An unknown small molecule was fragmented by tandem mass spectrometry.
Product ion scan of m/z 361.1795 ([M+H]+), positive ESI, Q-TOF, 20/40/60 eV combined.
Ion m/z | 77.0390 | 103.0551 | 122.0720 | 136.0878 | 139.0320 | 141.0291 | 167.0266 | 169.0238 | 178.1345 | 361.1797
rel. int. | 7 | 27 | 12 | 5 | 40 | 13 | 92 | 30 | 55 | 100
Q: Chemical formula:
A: C19H25ClN4O
Q: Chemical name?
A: 4-chloro-2,5-dimethyl-N-(3-{5H,6H,7H,8H,9H-[1,2,4]triazolo[4,3-a]azepin-3-yl}propyl)benzamide
Q: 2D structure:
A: Cc1cc(C(=O)NCCCc2nnc3n2CCCCC3)c(C)cc1Cl
